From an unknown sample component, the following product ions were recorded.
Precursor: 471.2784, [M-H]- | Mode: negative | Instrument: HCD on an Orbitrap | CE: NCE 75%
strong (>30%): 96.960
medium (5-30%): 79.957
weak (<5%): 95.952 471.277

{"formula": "C25H44O6S", "smiles": "C1CC2C3C(O)C(CC)C4CC(O)CCC4(C)C3CCC2(C)C1C(C)CCOS(=O)(=O)O"}
